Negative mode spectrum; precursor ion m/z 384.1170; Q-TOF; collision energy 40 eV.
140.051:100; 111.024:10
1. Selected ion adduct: [M+HCOO]-
2. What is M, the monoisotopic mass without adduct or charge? 339.1195
3. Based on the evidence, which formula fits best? C16H16F3N3O2
4. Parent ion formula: C17H17F3N3O4-
5. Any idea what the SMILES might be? Cc1ccncc1CNC(=O)NCc1c(F)cccc1OC(F)F
